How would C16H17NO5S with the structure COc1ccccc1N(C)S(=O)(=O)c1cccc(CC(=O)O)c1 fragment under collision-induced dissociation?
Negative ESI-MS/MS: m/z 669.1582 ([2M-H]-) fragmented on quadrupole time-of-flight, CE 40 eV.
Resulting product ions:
mass_to_charge <- c(154.010, 169.033, 196.114, 258.059, 290.086)
abundance <- c(420, 54, 24, 31, 1000)
